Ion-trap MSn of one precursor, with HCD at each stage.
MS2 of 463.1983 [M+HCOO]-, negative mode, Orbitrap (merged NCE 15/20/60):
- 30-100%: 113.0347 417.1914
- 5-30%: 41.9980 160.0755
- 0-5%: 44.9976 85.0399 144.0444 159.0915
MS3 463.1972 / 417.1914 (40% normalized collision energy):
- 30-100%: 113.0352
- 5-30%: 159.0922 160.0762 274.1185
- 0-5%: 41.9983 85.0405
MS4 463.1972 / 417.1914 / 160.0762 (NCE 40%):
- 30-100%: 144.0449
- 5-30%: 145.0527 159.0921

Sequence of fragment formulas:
C25H27N4O5-, minus CH2O2 gives C24H25N4O3-, minus C14H15N3O2 gives C10H10NO-
Proposed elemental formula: C24H26N4O3. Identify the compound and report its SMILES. COc1ccc2c(c1)cc(C(=O)NC(C)C(=O)NCCc1c[nH]c3ccccc13)n2C.
